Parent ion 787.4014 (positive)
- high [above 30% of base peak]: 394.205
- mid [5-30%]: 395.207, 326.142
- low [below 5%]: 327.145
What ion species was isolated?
[2M+H]+
Which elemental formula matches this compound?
C22H24FN5O
Parent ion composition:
C44H49F2N10O2+
Putative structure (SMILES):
c1(F)ccc(-n2cnc3c2CCN(C(=O)c2cc(C)n(C(C)C4CC4)n2)C3)cc1
Which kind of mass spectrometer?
Bruker timsTOF Pro 2
CE:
40 eV
CCS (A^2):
277.6
